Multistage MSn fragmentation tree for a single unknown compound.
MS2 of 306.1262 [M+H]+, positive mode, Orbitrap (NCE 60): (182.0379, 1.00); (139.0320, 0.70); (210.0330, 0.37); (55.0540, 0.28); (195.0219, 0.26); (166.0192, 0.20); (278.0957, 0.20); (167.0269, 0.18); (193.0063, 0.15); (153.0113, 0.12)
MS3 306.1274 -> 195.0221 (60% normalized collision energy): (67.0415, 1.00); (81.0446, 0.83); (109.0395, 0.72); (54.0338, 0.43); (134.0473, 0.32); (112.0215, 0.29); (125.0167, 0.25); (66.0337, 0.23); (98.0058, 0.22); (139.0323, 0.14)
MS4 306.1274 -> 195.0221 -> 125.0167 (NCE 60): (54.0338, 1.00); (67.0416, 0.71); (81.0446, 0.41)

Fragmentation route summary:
C15H20N3O2S+ -(C7H13N)-> C8H7N2O2S+ -(C3H2O2)-> C5H5N2S+
FORMULA	C15H19N3O2S
SMILES	CCC1(CNC(=O)c2cnc3c(c2)NC(=O)CS3)CCC1
